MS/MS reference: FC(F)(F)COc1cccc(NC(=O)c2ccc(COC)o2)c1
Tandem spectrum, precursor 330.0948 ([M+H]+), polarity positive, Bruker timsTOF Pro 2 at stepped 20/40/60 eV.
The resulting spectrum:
over 30%: 270.074 [C13H11F3NO2+] 298.069 [C14H11F3NO3+] 330.095 [C15H15F3NO4+]
5 to 30%: 111.045 130.066 131.073 139.040 159.068 [C10H9NO+] 169.053 187.063 230.043 242.079 [C12H11F3NO+] 243.063 280.059 [C14H9F3NO2+]
up to 5%: 81.034 [C5H5O+] 141.058 143.074 158.061 160.052 252.064 [C13H9F3NO+]
Collision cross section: 176.0
